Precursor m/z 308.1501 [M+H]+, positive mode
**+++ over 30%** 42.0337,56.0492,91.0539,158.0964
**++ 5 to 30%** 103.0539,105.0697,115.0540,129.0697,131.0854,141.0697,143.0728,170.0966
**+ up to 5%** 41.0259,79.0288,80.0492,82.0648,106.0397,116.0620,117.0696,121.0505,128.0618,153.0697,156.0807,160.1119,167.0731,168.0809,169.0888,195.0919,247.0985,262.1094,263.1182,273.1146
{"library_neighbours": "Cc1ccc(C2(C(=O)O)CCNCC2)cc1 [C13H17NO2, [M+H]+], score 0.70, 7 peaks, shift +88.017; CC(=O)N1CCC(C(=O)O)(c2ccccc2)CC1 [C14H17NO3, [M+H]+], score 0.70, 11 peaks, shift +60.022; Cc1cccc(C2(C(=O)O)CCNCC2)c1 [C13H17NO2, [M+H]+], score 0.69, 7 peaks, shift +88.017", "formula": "C17H17N5O", "smiles": "c1ccc(C2(c3nc(-c4ccncn4)no3)CCNCC2)cc1", "instrument": "Orbitrap ID-X", "collision_energy": "NCE 60"}
